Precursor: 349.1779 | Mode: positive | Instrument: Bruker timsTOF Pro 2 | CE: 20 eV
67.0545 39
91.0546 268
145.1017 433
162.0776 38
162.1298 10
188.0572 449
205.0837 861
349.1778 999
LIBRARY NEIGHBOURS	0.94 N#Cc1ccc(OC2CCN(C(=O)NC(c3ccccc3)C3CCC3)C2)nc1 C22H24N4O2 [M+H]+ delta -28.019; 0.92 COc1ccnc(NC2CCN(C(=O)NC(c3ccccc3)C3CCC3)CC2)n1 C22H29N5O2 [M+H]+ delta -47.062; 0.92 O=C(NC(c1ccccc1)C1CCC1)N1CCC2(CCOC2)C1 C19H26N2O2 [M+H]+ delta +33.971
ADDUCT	[M+H]+
FORMULA	C19H20N6O
SMILES	O=C(Nc1cnn(-c2ncccn2)c1)NC(c1ccccc1)C1CCC1
NAME	1-[cyclobutyl(phenyl)methyl]-3-[1-(pyrimidin-2-yl)-1H-pyrazol-4-yl]urea
